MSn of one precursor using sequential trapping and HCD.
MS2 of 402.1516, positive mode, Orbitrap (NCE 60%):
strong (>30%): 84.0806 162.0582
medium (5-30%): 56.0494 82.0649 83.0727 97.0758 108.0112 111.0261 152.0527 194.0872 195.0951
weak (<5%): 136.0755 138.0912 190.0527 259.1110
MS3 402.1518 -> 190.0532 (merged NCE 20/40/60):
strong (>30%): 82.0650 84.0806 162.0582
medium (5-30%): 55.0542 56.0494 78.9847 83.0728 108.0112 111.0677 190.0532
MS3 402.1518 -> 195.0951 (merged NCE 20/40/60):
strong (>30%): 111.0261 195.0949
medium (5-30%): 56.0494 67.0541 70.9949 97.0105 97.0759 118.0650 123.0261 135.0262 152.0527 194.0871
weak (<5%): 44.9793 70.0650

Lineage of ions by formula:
C17H28N3O4S2+ -(C10H16N2OS)-> C7H12NO3S+
C17H28N3O4S2+ -(C7H13NO4S)-> C10H15N2S+
ADDUCT: [M+H]+
FORMULA: C17H27N3O4S2
SMILES: CS(=O)(=O)N1CCC(C(=O)N2CCN(CC(O)c3cccs3)CC2)CC1
